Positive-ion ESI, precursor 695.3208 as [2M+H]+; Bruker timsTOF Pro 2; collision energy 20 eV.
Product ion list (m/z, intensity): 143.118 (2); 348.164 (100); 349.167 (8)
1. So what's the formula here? C14H20F3N5O2
2. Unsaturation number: 6
3. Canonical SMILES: N1(CC)CCCC(NC(=O)Nc2cnn(CC)c2C(F)(F)F)C1=O
